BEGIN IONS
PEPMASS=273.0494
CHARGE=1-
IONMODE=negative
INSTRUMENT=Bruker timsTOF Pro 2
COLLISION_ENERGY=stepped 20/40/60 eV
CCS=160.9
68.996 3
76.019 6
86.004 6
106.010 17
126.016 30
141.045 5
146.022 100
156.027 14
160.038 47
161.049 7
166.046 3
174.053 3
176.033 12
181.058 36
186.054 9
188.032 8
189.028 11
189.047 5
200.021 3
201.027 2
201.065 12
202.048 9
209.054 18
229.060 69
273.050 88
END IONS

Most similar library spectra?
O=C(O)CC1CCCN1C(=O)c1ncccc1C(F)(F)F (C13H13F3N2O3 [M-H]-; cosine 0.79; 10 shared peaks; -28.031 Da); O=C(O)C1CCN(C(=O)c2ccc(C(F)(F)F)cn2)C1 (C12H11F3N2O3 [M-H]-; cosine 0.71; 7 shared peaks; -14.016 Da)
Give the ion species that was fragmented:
[M-H]-
So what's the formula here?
C11H9F3N2O3
What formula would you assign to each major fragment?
229.060 C10H8F3N2O-; 181.058 C9H7F2N2-; 146.022 C6H3F3N-
Structural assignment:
O=C(NC1(C(=O)O)CC1)c1ccc(C(F)(F)F)cn1
Which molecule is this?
1-[5-(trifluoromethyl)pyridine-2-amido]cyclopropane-1-carboxylic acid
